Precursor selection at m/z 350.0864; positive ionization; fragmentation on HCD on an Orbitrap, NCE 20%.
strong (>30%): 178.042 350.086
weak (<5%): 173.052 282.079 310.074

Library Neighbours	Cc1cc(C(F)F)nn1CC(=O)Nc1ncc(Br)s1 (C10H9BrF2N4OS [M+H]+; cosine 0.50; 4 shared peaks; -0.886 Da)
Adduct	[M+H]+
Neutral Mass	349.0793
Candidate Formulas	C17H14ClF2N3O (-0.6 ppm), C15H10F3N5O2 (+1.3 ppm), C20H13ClFN3 (+2.6 ppm), C12H17ClFN5O2S (+4.5 ppm); 47 CHNOPSFCl formulas within 5 ppm
Formula	C17H14ClF2N3O
Fragments	178.042 C10H9ClN+
Groups	amide, benzene ring, pyridine, indole, aryl chloride
Smiles	O=C(NCCc1c[nH]c2ccc(Cl)cc12)C(F)(F)c1cccnc1
